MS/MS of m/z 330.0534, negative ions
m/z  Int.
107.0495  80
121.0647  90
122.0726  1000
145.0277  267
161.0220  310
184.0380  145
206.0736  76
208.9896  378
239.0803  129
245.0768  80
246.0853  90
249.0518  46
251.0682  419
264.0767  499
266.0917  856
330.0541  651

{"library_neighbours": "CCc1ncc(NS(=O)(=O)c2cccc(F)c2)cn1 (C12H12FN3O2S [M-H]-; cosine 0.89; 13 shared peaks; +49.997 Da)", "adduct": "[M-H]-", "neutral_mass": "331.0602", "formula": "C13H12F3N3O2S", "fragments": "208.9896 C7H4F3O2S-; 145.0277 C7H4F3-; 122.0726 C6H8N3-", "rdbe": "8", "groups": "sulfonamide; benzene ring; pyrimidine; trifluoromethyl", "smiles": "CCc1ncc(NS(=O)(=O)c2cccc(C(F)(F)F)c2)cn1", "instrument": "Bruker timsTOF Pro 2", "collision_energy": "40 eV", "ccs": "168.4"}
